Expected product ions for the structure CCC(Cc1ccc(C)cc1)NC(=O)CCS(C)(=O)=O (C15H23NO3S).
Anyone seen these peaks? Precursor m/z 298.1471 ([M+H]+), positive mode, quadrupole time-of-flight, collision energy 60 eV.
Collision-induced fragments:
intense [30-100%]: 105.0699 [C8H9+]. moderate [5-30%]: 77.0388 [C6H5+] 79.0543 [C6H7+] 103.0544 [C8H7+].
Ion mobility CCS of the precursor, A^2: 166.5
